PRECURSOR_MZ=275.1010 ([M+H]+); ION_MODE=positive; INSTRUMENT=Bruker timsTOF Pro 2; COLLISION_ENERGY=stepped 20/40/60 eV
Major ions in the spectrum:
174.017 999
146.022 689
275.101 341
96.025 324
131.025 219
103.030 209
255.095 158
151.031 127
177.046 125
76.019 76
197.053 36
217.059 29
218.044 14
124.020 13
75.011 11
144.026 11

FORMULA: C12H13F3N2O2
SMILES: CC1COCCN1C(=O)c1cccnc1C(F)(F)F
